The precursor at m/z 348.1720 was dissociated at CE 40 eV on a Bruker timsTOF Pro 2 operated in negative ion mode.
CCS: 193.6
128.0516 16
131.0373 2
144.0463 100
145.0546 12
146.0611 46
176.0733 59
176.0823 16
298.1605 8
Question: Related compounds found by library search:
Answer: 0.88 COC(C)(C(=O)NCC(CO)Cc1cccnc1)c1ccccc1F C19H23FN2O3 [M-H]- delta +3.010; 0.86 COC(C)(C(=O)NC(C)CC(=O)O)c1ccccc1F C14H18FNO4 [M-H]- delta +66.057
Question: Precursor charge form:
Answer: [M-H]-
Question: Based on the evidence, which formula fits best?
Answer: C18H24FN3O3
Question: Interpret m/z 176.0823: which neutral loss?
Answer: C9H13FO2
Question: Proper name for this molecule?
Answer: 2-(2-fluorophenyl)-N-{3-hydroxy-2-[(1-methyl-1H-pyrazol-4-yl)methyl]propyl}-2-methoxypropanamide
Question: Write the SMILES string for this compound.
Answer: C(NC(=O)C(C)(OC)c1ccccc1F)C(CO)Cc1cnn(C)c1
